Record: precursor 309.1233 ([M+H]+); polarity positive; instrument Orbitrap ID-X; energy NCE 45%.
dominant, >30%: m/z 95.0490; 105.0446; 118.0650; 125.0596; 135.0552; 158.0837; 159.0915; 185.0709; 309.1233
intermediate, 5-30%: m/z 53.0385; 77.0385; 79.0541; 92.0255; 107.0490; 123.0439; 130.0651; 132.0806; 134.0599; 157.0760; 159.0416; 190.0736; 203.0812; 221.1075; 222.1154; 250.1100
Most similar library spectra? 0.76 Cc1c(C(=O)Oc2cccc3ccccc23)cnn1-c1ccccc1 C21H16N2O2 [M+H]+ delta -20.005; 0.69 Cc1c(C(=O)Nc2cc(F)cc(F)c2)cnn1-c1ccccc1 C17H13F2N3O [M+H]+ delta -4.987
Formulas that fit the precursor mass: C18H16N2O3 (-0.2 ppm), C11H21F4O3P (-1.4 ppm), C11H22ClN4O2P (-2.8 ppm); 23 CHNOPSFCl formulas within 5 ppm
Which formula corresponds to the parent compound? C18H16N2O3
What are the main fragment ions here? 185.0709 C11H9N2O+, 159.0915 C10H11N2+, 158.0837 C10H10N2+, 125.0596 C7H9O2+, 95.0490 C6H7O+
What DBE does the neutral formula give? 12
Identify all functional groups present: ester, methoxy, benzene ring, pyrazole
Candidate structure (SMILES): COc1ccc(OC(=O)c2cnn(-c3ccccc3)c2C)cc1
